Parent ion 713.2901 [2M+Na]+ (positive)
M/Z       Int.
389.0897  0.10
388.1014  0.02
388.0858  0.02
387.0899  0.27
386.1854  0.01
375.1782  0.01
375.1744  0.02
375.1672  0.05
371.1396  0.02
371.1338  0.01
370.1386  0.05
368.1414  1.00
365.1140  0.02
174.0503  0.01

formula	C18H23N3O2S
precursor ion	C36H46N6NaO4S2+
instrument	Bruker timsTOF Pro 2
collision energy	20 eV
ccs	261.8
